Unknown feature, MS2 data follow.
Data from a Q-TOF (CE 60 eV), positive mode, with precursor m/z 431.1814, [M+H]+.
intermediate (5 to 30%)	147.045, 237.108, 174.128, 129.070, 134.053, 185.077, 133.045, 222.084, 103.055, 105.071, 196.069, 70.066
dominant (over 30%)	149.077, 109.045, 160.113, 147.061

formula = C23H27FN2O3S
smiles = O=C(CCc1ccc(S(=O)(=O)N2CCCC2)cc1)N1CCCC1c1ccc(F)cc1
